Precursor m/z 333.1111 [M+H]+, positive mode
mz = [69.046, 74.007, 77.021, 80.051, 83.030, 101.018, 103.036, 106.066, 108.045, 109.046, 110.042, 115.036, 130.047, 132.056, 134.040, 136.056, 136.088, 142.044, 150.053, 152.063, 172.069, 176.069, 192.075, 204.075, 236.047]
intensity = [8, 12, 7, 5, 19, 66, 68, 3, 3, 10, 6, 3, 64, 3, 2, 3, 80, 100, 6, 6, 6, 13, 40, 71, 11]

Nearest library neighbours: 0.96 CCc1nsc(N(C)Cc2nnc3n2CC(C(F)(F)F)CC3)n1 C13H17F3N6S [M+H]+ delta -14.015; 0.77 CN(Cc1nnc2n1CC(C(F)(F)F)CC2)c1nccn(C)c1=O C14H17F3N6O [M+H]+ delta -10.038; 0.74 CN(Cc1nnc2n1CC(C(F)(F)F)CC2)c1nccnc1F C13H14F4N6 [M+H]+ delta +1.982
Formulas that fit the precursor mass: C14H18F6S (+1.5 ppm), C12H15F3N6S (+2.2 ppm), C14H21O7P (+4.0 ppm), C13H17FN2O7 (+5.6 ppm), C22H14F2O (+7.7 ppm); 77 CHNOPSFCl formulas within 10 ppm
Formula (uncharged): C12H15F3N6S
Report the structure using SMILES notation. Cc1nsc(N(C)Cc2nnc3n2CC(C(F)(F)F)CC3)n1
Which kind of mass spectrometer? Bruker timsTOF Pro 2
CE: 60 eV
CCS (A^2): 169.3
